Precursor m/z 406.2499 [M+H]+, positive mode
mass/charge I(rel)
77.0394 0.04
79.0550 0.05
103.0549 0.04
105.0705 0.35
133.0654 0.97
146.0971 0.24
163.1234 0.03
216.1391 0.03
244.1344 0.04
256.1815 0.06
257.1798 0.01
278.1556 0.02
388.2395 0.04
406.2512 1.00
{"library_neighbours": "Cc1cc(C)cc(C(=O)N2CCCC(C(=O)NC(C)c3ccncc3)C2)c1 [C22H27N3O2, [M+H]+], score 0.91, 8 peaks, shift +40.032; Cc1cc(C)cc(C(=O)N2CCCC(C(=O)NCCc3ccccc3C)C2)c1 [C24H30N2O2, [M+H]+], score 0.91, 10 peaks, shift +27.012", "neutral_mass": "405.2416", "candidate_formulas": "C25H31N3O2 (+2.5 ppm), C17H32F5N3O2 (+2.9 ppm), C17H30F3N7O (-9.3 ppm); 48 CHNOPSFCl formulas within 10 ppm", "formula": "C25H31N3O2", "smiles": "Cc1cc(C)cc(C(=O)N2CCCC(C(=O)NCc3ccc4c(n3)CCCC4)C2)c1", "instrument": "Bruker timsTOF Pro 2", "collision_energy": "stepped 20/40/60 eV", "ccs": "197.7"}
